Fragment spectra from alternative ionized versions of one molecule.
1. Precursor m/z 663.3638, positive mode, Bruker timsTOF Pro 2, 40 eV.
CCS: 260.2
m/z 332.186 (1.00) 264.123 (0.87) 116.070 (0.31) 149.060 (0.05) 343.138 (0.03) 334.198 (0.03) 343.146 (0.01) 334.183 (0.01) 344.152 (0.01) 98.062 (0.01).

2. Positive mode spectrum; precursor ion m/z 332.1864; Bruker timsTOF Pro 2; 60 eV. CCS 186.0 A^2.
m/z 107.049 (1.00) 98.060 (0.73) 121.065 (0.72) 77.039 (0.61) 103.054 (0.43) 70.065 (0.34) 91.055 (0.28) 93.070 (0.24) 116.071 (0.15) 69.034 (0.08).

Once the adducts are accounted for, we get 331.1783 from 663.3638 as [2M+H]+, 331.1791 from 332.1864 as [M+H]+.
Suggest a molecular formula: C19H25NO4. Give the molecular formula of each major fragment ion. from the [M+H]+ precursor, 121.065 C8H9O+, 107.049 C7H7O+, 103.054 C8H7+, 98.060 C5H8NO+, 77.039 C6H5+. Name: 1-{3-[3-(cyclopentyloxy)phenyl]propanoyl}pyrrolidine-3-carboxylic acid. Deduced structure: O=C(O)C1CCN(C(=O)CCc2cccc(OC3CCCC3)c2)C1.
